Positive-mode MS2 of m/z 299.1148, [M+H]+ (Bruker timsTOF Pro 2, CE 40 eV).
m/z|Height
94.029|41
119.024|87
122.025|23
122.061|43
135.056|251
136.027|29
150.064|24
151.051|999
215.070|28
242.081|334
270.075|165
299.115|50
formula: C15H14N4O3
groups: methoxy, pyridine
smiles: c1cnc(-c2nc(-c3ccnc(OC)c3)no2)c(OCC)c1
